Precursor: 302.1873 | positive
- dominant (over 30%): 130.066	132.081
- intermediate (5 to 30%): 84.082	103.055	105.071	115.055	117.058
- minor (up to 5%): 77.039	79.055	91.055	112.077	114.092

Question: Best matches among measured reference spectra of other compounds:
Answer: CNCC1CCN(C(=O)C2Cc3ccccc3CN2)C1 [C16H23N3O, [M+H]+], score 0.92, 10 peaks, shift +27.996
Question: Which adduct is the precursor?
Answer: [M+H]+
Question: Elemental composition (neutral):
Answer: C17H23N3O2
Question: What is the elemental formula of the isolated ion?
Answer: C17H24N3O2+
Question: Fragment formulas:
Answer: 132.081 C9H10N+, 130.066 C9H8N+, 117.058 C8H7N+, 115.055 C9H7+, 84.082 C5H10N+
Question: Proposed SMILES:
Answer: CNC(=O)C1CCCN(C(=O)C2Cc3ccccc3CN2)C1
Question: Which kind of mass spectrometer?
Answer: Bruker timsTOF Pro 2
Question: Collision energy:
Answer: 60 eV
Question: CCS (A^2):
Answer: 171.8
